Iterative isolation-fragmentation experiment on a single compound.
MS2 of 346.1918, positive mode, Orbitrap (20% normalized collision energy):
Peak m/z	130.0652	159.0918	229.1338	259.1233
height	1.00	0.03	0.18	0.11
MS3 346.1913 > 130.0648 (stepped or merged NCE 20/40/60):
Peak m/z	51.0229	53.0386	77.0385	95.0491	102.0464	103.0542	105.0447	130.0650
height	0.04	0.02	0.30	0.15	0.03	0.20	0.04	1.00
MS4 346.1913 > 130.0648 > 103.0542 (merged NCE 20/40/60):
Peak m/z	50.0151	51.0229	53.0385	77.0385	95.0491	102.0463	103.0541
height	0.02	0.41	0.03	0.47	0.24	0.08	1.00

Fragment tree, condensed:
C22H24N3O+ -(C13H16N2O)-> C9H8N+ -(CHN)-> C8H7+
Q: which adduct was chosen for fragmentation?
[M+H]+
Formula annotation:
C22H23N3O
Exam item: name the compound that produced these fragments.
N,N-bis(1H-indol-4-ylmethyl)butanamide
Elucidated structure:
c12cccc(CN(Cc3cccc4[nH]ccc34)C(=O)CCC)c1cc[nH]2
